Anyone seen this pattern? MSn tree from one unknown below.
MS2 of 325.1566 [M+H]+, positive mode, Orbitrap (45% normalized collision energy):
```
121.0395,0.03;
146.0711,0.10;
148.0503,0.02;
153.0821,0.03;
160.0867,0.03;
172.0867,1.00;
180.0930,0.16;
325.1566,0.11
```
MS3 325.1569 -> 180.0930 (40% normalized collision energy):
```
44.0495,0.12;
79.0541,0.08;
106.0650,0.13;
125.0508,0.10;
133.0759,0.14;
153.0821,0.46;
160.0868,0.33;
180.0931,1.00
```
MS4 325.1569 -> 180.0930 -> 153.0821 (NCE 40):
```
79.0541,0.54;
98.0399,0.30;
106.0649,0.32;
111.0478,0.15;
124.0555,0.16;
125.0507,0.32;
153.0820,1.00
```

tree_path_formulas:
C17H18FN6+ -(C8H7N3)-> C9H11FN3+ -(CHN)-> C8H10FN2+
1. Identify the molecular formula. C17H17FN6
2. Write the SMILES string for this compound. N#Cc1cccc(N2CCN(c3ncnc(C4CC4)c3F)CC2)n1
3. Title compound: 6-[4-(6-Cyclopropyl-5-fluoropyrimidin-4-yl)piperazin-1-yl]pyridine-2-carbonitrile
